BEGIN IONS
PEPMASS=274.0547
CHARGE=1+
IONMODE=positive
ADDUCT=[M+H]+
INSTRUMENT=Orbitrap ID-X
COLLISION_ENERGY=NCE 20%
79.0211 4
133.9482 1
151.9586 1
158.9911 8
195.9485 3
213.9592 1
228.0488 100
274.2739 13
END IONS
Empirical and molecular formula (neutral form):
C11H12FNO4S
Groups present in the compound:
carboxylic acid, sulfonamide, benzene ring, pyrrolidine, aryl fluoride
Elucidated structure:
O=C(O)C1CCCN1S(=O)(=O)c1ccccc1F
